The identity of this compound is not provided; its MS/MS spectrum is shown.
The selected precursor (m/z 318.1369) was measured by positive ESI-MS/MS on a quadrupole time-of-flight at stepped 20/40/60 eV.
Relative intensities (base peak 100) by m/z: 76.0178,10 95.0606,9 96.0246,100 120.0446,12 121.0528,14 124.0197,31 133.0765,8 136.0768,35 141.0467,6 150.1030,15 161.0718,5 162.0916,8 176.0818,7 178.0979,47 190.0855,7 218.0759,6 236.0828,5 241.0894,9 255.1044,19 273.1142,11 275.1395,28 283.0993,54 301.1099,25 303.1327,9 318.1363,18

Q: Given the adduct [M+H]+, what is the neutral mass? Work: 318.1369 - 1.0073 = 317.1296 Da.
42 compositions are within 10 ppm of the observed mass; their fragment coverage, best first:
C15H16FN5O2 +2.6 ppm, 75%
C12H17F2N5O3 -1.0 ppm, 69%
C13H21FN3O3P -2.6 ppm, 68%
C14H21ClFN3O2 -3.2 ppm, 66%
C12H20FN5O2S -8.0 ppm, 66%
Fragments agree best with C15H16FN5O2, which has 10 rings plus double bonds and a +2.6 ppm error.
Can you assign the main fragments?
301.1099 C15H14FN4O2+, loss of ammonia (H3N)
283.0993 C15H12FN4O+, loss of H5NO
273.1142 C14H14FN4O+, loss of formamide (or NH3 + CO) (CH3NO)
255.1044 C14H12FN4+, loss of CH5NO2
178.0979 C9H12N3O+, loss of C6H5FN2O
150.1030 C8H12N3+, loss of C7H5FN2O2
124.0197 C6H3FNO+, loss of C9H14N4O
96.0246 C5H3FN+, loss of C10H14N4O2
76.0178 C5H2N+, loss of C10H15FN4O2
Observed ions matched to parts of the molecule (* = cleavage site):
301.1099 *C(=O)CCC(NC(=O)c1ccc(F)cn1)C(*)c1ccnn1C
273.1142 *CCC(NC(=O)c1ccc(F)cn1)C(*)c1ccnn1C
178.0979 *C1CCC(=O)NC1c1ccnn1C
124.0197 *C(=O)c1ccc(F)cn1
These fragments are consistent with 5-fluoro-N-[(2R,3R)-2-(1-methyl-1H-pyrazol-5-yl)-6-oxopiperidin-3-yl]pyridine-2-carboxamide, C15H16FN5O2 (N(C(=O)c1ccc(F)cn1)C1CCC(=O)NC1c1ccnn1C).
